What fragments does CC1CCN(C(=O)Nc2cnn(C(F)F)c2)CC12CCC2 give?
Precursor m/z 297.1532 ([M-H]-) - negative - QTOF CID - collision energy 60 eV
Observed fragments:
64.008:45 66.000:18 90.011:100 92.026:6 97.021:4 112.031:7 138.011:33 202.098:46
Collision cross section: 172.3
